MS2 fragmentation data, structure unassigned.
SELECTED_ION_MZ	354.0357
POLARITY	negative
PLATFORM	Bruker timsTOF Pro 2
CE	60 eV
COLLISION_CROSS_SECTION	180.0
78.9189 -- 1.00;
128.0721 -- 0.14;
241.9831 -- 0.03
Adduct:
[M-H]-
Based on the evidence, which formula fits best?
C15H18BrNO4
Please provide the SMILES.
O=C(O)CC(NC(=O)CC1CCCO1)c1ccc(Br)cc1
